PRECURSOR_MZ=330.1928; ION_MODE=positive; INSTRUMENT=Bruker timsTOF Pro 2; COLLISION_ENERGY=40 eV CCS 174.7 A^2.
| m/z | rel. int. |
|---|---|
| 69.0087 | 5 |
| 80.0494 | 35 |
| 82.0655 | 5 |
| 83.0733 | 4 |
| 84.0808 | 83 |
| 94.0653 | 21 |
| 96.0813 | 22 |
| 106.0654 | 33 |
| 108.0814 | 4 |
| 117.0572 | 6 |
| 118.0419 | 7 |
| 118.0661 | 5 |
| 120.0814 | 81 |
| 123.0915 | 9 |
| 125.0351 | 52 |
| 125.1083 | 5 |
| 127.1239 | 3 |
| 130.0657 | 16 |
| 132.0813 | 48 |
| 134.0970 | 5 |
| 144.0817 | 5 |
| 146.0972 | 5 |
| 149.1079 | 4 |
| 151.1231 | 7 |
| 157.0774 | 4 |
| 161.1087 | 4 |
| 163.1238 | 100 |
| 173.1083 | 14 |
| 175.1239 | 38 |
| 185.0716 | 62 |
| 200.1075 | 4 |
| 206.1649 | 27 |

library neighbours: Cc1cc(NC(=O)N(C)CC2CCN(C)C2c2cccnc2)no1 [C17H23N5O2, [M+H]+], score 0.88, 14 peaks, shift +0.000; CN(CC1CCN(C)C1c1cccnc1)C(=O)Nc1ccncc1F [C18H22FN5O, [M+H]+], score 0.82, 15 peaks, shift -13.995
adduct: [M+H]+
formula: C17H23N5O2
fragments: 163.1238 C10H15N2+; 120.0814 C8H10N+; 84.0808 C5H10N+
rdbe: 9
smiles: Cc1conc1NC(=O)N(C)CC1CCN(C)C1c1cccnc1
